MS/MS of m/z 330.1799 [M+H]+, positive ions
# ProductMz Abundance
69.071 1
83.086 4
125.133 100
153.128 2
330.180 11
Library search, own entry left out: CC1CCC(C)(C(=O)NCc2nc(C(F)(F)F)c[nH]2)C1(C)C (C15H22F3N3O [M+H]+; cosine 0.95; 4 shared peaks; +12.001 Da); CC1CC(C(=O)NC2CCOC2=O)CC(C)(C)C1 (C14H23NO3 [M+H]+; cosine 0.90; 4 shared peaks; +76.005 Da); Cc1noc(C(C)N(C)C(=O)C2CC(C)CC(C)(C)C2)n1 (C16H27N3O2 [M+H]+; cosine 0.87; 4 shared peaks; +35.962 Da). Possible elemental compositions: C14H27F3NO2P (-1.6 ppm), C16H22F3N3O (+3.4 ppm), C14H27N5S2 (+5.6 ppm), C12H29FN3O2PS (+7.3 ppm); 33 CHNOPSFCl formulas within 10 ppm. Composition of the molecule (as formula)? C16H22F3N3O. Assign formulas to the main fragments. 125.133 C9H17+; 83.086 C6H11+. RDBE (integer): 6. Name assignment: (1R,3S)-1,2,2,3-tetramethyl-N-{[4-(trifluoromethyl)pyrimidin-2-yl]methyl}cyclopentane-1-carboxamide. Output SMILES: CC1CCC(C)(C(=O)NCc2nccc(C(F)(F)F)n2)C1(C)C. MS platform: Bruker timsTOF Pro 2. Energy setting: 20 eV. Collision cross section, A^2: 173.8.
